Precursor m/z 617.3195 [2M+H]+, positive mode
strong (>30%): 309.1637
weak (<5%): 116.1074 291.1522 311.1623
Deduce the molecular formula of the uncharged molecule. C16H24N2O2S
What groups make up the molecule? alcohol, urea, thioether, benzene ring
Candidate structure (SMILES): c1ccc(CNC(=O)NC2CCC(O)CC2)cc1CSC
Which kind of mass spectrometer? Bruker timsTOF Pro 2
Which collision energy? 20 eV
Collision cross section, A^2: 250.3
